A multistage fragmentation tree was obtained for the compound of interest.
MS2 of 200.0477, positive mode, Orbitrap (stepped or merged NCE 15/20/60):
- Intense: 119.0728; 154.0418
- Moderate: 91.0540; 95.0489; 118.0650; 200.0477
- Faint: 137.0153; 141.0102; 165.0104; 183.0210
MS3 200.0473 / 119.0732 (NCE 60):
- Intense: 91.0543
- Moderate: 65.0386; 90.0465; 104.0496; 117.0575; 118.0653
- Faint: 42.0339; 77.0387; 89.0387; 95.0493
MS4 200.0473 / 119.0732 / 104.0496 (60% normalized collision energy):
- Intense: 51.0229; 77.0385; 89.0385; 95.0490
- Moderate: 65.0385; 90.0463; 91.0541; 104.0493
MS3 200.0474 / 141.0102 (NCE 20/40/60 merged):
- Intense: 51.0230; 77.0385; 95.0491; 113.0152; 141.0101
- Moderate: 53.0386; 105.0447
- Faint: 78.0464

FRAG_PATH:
C9H11ClNO2+, minus CH2ClO2 gives C8H9N+, minus CH3 gives C7H6N+
C9H11ClNO2+, minus C2H5NO gives C7H6ClO+
Precursor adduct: [M+H]+. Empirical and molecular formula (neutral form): C9H10ClNO2. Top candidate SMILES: C(N)(Cc1ccc(Cl)cc1)C(=O)O. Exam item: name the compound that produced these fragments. Fenclonine.
